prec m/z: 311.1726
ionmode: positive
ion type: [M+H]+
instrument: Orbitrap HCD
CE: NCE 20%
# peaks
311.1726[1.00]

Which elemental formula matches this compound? C15H18N8. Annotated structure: Cc1cc(N2CCN(c3ccc4nncn4n3)CC2)nc(C)n1.
